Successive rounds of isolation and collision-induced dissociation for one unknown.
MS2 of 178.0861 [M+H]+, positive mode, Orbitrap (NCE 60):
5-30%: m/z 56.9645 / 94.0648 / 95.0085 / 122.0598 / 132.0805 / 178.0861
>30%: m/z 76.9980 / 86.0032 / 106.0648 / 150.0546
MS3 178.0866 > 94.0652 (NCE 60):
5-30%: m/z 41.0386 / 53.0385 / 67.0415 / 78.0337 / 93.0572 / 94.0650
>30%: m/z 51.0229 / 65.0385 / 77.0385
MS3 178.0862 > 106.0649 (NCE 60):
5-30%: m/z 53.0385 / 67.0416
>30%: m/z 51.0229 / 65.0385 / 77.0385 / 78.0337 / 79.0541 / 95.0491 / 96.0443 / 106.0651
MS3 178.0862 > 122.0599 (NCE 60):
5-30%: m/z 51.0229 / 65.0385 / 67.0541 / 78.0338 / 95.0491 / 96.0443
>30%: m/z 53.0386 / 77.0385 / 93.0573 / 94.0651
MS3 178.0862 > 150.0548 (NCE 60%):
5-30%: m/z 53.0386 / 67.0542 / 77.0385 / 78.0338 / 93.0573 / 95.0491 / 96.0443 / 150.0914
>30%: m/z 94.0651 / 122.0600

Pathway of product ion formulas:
C10H12NO2+ -(C4H4O2)-> C6H8N+
C10H12NO2+ -(C3H4O2)-> C7H8N+
C10H12NO2+ -(C3H4O)-> C7H8NO+
C10H12NO2+ -(C2H4)-> C8H8NO2+
formula	C10H11NO2
name	5,6,7,8-Tetrahydroquinoline-4-carboxylic acid
smiles	C(=O)(O)c1ccnc2c1CCCC2
